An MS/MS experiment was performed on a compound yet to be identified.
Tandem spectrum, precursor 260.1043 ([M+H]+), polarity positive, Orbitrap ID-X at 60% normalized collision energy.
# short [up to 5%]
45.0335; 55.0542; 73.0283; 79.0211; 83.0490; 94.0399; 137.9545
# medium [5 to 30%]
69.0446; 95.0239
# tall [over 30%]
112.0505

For [M+H]+ the neutral molecule weighs 260.1043 - 1.0073 = 259.0970.
With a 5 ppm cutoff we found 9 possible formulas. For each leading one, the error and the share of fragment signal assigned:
C10H14FN3O4 +0.7 ppm, 97%
C8H16F3N3OS +1.6 ppm, 12%
C11H10FN7 -4.4 ppm, 8%
The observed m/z 73.0283 matches C3H5O2+, which is contained in C10H14FN3O4 and absent from C8H16F3N3OS.
Going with C10H14FN3O4 here - most fragments fit it, +0.7 ppm off, RDBE 5.
Observed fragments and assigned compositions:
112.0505 C4H6N3O+, loss of C6H9FO3
95.0239 C4H3N2O+, loss of C6H12FNO3
69.0446 C3H5N2+, loss of C7H10FNO4
45.0335 C2H5O+, loss of C8H10FN3O3
Annotated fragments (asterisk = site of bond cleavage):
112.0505 *n1ccc(N)nc1=O
95.0239 *c1ccn(*)c(=O)n1
Solution: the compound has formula C10H14FN3O4 and SMILES CC1(F)C(O)C(CO)OC1n1ccc(N)nc1=O.
Which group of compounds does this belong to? Pyrimidine nucleosides / Pyrimidine 2-deoxyribonucleosides
